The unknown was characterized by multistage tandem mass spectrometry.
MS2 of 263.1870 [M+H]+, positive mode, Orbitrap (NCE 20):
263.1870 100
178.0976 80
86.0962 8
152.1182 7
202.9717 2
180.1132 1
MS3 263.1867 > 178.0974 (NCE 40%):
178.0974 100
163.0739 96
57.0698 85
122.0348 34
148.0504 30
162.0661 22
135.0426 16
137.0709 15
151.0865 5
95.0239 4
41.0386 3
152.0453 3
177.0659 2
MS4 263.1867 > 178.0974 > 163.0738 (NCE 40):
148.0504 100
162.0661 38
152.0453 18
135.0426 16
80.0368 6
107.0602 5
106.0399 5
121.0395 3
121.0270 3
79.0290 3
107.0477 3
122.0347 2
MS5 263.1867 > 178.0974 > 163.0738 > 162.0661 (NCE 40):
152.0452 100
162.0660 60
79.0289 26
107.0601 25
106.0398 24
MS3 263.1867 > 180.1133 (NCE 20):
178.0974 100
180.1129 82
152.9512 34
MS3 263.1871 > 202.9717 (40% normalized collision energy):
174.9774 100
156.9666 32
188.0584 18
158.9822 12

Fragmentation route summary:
C14H23N4O+ -(C5H11N)-> C9H12N3O+ -(CH3)-> C8H9N3O+ -(H)-> C8H8N3O+
C14H23N4O+ -(C5H9N)-> C9H14N3O+
{"formula": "C14H22N4O", "smiles": "CC1CC(NC(=O)Nc2cnc(C(C)(C)C)nc2)C1", "name": "1-(2-tert-butylpyrimidin-5-yl)-3-(3-methylcyclobutyl)urea"}
